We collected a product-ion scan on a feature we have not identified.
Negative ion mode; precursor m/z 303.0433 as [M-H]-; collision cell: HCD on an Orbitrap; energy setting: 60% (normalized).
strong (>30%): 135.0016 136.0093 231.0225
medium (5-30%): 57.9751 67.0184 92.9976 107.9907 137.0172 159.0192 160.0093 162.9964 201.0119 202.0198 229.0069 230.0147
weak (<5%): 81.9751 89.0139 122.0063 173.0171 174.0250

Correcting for [M-H]-, the parent compound comes out at 303.0433 + 1.0073 = 304.0506 Da.
Entry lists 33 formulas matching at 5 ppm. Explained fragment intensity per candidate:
C8H13N6O3PS -0.6 ppm, 100%
C9H13ClN6O2S -1.1 ppm, 100%
C14H12N2O4S -4.0 ppm, 100%
C12H11F3N2O2S +4.1 ppm, 98%
Tied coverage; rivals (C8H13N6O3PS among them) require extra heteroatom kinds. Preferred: C14H12N2O4S, -4.0 ppm, RDBE 10.
Fragment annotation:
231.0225 C11H7N2O2S-, loss of C3H4O2
230.0147 C11H6N2O2S-, loss of C3H5O2
229.0069 C11H5N2O2S-, loss of C3H6O2 (methyl acetate or propionic acid)
201.0119 C10H5N2OS-, loss of C4H6O3
162.9964 C7H3N2OS-, loss of C7H8O3
137.0172 C6H5N2S-, loss of C8H6O4
136.0093 C6H4N2S-, loss of C8H7O4
135.0016 C6H3N2S-, loss of C8H8O4
67.0184 C4H3O-, loss of C10H8N2O3S
Answer: C14H12N2O4S, CCOC(=O)c1sc(NC(=O)c2ccco2)c(C#N)c1C
